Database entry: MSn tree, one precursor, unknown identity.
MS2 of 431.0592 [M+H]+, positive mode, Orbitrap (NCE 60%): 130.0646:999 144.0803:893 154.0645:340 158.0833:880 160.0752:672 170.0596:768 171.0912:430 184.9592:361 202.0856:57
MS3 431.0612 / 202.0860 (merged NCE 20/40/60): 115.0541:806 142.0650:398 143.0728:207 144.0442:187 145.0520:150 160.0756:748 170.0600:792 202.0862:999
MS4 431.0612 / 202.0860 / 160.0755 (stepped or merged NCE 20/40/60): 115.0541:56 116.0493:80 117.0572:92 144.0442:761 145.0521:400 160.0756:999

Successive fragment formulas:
C20H20BrN2O4+, minus C8H8BrNO2 gives C12H12NO2+, minus C2H2O gives C10H10NO+
Identify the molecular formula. C20H19BrN2O4
Inferred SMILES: c1ccc2c(CC(NC(=O)COc3ccc(Br)cc3)C(=O)OC)c[nH]c2c1
